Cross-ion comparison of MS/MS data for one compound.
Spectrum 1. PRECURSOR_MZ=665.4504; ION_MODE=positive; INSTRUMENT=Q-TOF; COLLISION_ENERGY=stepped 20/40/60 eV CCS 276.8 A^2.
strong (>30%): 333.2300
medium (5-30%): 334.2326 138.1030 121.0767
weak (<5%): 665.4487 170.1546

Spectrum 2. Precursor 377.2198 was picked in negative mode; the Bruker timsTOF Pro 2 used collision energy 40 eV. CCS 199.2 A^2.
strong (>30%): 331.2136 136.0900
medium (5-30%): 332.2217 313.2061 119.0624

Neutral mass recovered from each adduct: 332.2216 from 665.4504 as [2M+H]+, 332.2216 from 377.2198 as [M+HCOO]-.
Formula: C18H28N4O2
Fragments: from the [2M+H]+ precursor, 333.2300 C18H29N4O2+, 138.1030 C7H12N3+, 121.0767 C7H9N2+
Smiles: C1CC2(CCOCC2)CCC1NC(=O)NC1CCc2[nH]ncc2C1
